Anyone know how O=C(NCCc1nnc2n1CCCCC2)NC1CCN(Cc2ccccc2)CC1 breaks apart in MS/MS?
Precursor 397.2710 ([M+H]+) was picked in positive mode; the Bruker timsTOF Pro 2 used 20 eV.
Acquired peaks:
Abundant: 181.1456 207.1248
Less abundant: 191.1550 217.1343 397.2723
